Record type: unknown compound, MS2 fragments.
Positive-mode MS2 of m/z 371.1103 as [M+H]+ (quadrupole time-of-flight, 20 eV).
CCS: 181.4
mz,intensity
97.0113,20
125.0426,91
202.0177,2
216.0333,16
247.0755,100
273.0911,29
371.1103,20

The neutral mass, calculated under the [M+H]+ assumption, is 371.1103 - 1.0073 = 370.1030 Da.
137 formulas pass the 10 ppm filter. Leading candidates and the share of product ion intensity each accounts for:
C17H18N6S2 -1.1 ppm, 100%
C12H19FN2O10 +1.8 ppm, 100%
C16H22N2O4S2 +2.5 ppm, 100%
Equal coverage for C16H22N2O4S2 and C17H18N6S2 in the MS/MS; the formula we report is C16H22N2O4S2 (+2.5 ppm, RDBE 7).
Subformula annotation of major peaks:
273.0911 C11H17N2O4S+, loss of C5H6S
247.0755 C9H15N2O4S+, loss of C7H8S
216.0333 C8H10NO4S+, loss of C8H13NS
125.0426 C7H9S+, loss of C9H14N2O4S
97.0113 C5H5S+, loss of C11H18N2O4S
Matched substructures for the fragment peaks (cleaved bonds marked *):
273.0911 *C(C)N(C)C(=O)c1cc(S(=O)(=O)N(C)C)c(C)o1
247.0755 *N(C)C(=O)c1cc(S(=O)(=O)N(C)C)c(C)o1
216.0333 *C(=O)c1cc(S(=O)(=O)N(C)C)c(C)o1
125.0426 *C(C)Cc1ccsc1
Pretty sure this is Cc1oc(C(=O)N(C)C(C)Cc2ccsc2)cc1S(=O)(=O)N(C)C - formula checks out as C16H22N2O4S2.
